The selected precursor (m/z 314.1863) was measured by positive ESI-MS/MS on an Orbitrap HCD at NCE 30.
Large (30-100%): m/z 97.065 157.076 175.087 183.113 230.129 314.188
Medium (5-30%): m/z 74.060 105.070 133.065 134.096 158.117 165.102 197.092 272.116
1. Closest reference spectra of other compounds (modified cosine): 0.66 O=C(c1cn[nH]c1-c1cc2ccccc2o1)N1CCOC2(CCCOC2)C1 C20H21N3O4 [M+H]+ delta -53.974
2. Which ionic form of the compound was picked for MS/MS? [M+H]+
3. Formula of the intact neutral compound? C18H23N3O2
4. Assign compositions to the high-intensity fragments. 230.129 C13H16N3O+, 175.087 C10H11N2O+, 157.076 C10H9N2+, 134.096 C9H12N+, 97.065 C6H9O+
5. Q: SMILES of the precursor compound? O1CCCC2(C1)CN(Cc1cc(-c3ccccc3)n[nH]1)CCO2
